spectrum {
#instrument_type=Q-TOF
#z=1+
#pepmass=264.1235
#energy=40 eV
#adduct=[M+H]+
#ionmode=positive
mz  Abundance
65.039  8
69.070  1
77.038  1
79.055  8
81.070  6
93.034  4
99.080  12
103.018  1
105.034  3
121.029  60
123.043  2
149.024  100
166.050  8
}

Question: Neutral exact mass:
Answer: 263.1158
Question: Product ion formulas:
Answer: 166.050 C8H8NO3+; 149.024 C8H5O3+; 121.029 C7H5O2+; 99.080 C6H11O+; 93.034 C6H5O+; 81.070 C6H9+; 79.055 C6H7+; 65.039 C5H5+
Question: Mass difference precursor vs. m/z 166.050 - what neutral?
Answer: C6H10O
Question: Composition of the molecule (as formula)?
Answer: C14H17NO4
Question: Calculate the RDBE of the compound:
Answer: 7
Question: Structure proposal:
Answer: CC1(CNC(=O)c2cccc(C(=O)O)c2)CCCO1
